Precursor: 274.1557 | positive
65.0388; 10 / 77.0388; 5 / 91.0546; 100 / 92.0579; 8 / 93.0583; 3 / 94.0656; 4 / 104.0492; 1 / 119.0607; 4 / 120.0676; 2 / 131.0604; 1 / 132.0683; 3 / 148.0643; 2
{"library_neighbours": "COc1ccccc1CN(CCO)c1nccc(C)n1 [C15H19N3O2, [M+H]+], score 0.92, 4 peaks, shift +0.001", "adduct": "[M+H]+", "candidate_formulas": "C15H19N3O2 (+2.6 ppm), C14H24ClNO2 (-4.1 ppm), C8H16FN9O (+8.2 ppm), C12H23N3O2S (-9.8 ppm); 13 CHNOPSFCl formulas within 10 ppm", "formula": "C15H19N3O2", "smiles": "n1c(Cc2ccccc2OC)noc1C1CCNCC1", "instrument": "Bruker timsTOF Pro 2", "collision_energy": "60 eV", "ccs": "161.7"}
